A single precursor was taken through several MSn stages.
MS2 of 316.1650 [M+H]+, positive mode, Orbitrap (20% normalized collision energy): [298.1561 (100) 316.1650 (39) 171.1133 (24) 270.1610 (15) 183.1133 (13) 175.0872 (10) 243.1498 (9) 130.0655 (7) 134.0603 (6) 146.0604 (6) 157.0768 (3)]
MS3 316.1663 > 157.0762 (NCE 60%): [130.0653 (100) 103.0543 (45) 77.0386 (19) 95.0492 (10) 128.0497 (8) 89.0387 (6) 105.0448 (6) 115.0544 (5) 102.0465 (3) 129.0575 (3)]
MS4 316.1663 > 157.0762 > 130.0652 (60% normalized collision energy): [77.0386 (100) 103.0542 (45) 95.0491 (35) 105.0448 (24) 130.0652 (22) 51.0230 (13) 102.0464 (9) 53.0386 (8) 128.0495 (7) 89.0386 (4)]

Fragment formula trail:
C17H22N3O3+ -(C7H13NO3)-> C10H9N2+ -(CHN)-> C9H8N+
- Chemical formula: C17H21N3O3
- State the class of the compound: Pyrroloindoles
- Suggested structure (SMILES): CC(C)CC1NC(=O)C2CC3(O)c4ccccc4NC3N2C1=O
